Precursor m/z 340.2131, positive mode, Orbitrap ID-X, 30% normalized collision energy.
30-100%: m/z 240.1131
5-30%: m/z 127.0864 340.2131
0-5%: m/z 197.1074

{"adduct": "[M+H]+", "formula": "C19H25N5O", "smiles": "CN1CCN(C(=O)N2CCC(c3ccc4cccnc4n3)CC2)CC1"}
